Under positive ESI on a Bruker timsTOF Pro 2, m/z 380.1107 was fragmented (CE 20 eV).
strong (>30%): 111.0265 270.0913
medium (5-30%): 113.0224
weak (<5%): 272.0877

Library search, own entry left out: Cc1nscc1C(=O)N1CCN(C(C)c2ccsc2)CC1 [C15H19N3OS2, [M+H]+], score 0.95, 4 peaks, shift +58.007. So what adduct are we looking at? [M+H]+. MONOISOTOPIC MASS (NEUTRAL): 379.1024. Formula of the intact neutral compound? C17H21N3O3S2. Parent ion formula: C17H22N3O3S2+. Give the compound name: 1-(2-{methyl[1-(thiophen-2-yl)ethyl]amino}acetyl)-2,3-dihydro-1H-indole-5-sulfonamide. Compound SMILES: c12ccc(S(N)(=O)=O)cc1CCN2C(=O)CN(C)C(C)c1cccs1.
